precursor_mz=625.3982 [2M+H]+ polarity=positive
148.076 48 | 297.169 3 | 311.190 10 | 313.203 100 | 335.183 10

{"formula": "C18H24N4O", "groups": "amide, aniline nitrogen, benzene ring, piperidine, imidazole", "smiles": "CN(C)c1ccc(C(=O)N2CCC(Cc3ncc[nH]3)CC2)cc1", "name": "4-{4-[(1H-imidazol-2-yl)methyl]piperidine-1-carbonyl}-N,N-dimethylaniline", "instrument": "Bruker timsTOF Pro 2", "collision_energy": "stepped 20/40/60 eV", "ccs": "256.7"}
